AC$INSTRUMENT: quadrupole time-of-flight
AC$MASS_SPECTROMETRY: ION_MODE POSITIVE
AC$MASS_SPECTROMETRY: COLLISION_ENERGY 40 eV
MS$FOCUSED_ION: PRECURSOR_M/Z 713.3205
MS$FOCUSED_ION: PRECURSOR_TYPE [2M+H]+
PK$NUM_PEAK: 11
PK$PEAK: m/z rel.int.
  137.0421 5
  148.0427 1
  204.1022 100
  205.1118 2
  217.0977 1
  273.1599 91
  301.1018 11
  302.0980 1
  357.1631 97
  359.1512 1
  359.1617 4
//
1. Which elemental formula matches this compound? C20H24N2O2S
2. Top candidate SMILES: CC(C)(C)NC(=O)c1ccc(C(=O)N2CCCC2c2cccs2)cc1
